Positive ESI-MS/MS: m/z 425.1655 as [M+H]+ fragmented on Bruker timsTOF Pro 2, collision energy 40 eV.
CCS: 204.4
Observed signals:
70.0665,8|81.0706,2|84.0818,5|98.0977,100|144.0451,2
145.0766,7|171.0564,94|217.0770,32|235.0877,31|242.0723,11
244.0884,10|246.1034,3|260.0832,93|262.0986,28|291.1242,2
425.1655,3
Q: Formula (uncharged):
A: C22H24N4O3S
Q: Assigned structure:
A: O=C(Nc1cccc(S(=O)(=O)N2CCCCCC2)c1)c1cnn(-c2ccccc2)c1
